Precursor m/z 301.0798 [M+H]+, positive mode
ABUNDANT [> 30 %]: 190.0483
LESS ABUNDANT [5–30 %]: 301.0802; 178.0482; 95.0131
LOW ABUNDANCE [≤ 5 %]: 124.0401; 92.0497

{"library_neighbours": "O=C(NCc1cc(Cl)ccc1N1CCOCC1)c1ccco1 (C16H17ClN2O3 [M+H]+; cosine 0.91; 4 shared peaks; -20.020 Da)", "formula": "C13H11F3N2O3", "precursor_ion": "C13H12F3N2O3+", "smiles": "O=C(NCc1cccnc1OCC(F)(F)F)c1ccoc1", "name": "N-{[2-(2,2,2-trifluoroethoxy)pyridin-3-yl]methyl}furan-3-carboxamide", "instrument": "Bruker timsTOF Pro 2", "collision_energy": "20 eV", "ccs": "159.2"}
